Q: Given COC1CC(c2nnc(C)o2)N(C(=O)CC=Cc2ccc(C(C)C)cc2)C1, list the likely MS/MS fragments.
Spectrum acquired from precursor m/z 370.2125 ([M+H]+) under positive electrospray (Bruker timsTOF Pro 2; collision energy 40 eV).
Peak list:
strong (>30%): 100.076 117.071 145.066
medium (5-30%): 68.050 85.040 159.117
weak (<5%): 115.055 127.055
CCS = 194.9
